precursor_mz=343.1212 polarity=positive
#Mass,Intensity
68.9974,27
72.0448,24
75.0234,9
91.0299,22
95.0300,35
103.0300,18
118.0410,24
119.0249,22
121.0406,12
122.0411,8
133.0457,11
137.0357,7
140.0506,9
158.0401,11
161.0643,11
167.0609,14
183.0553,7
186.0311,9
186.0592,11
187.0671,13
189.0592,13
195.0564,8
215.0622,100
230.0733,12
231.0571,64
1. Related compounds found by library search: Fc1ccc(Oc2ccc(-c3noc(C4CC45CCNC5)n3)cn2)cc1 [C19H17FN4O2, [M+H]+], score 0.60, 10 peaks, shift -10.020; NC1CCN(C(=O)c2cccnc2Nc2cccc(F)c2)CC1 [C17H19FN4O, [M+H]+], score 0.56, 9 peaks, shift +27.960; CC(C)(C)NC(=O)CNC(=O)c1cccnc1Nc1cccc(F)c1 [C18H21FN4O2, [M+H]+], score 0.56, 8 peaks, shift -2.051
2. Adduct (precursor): [M+H]+
3. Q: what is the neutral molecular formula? C17H15FN4O3
4. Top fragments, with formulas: 230.0733 C12H9FN3O+, 158.0401 C10H5FN+, 95.0300 C6H4F+, 75.0234 C6H3+, 72.0448 C3H6NO+
5. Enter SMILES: CN(C)C(=O)Cc1nc(-c2ccc(Oc3ccc(F)cc3)nc2)no1
6. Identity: 2-{3-[6-(4-fluorophenoxy)pyridin-3-yl]-1,2,4-oxadiazol-5-yl}-N,N-dimethylacetamide
7. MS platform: Bruker timsTOF Pro 2
8. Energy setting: 60 eV
9. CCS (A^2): 188.0
